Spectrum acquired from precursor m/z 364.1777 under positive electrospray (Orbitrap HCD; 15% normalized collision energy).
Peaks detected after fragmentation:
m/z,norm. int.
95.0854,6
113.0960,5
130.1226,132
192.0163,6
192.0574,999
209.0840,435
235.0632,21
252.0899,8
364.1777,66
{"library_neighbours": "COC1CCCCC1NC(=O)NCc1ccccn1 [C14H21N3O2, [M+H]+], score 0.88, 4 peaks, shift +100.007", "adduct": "[M+H]+", "formula": "C19H26ClN3O2", "smiles": "Cn1cc(CCNC(=O)NC2CCC(CO)CC2)c2ccc(Cl)cc21"}
